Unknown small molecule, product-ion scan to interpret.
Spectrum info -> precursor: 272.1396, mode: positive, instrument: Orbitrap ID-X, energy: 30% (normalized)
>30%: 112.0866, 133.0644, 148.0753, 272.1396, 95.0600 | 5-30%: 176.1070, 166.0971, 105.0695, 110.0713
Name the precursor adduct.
[M+H]+
What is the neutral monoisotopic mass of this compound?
271.1321
Which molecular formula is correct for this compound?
C15H17N3O2
In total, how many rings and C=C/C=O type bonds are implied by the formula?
9
Does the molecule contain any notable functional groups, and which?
amide; benzene ring; pyrazole
Canonical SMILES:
Cc1n[nH]c(C)c1NC(=O)C1COc2ccccc2C1
